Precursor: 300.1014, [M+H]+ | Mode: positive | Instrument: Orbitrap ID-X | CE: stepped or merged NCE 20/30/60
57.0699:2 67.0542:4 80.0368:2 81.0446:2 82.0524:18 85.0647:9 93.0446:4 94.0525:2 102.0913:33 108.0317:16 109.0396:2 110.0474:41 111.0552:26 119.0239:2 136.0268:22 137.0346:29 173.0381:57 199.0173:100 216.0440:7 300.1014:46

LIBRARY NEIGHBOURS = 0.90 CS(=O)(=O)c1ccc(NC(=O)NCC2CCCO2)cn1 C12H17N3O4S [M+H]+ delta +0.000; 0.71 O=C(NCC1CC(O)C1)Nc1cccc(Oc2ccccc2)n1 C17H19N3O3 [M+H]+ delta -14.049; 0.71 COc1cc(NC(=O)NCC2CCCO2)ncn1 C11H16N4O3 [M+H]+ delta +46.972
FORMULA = C12H17N3O4S
SMILES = CS(=O)(=O)c1ccc(NC(=O)NC2CCOCC2)cn1
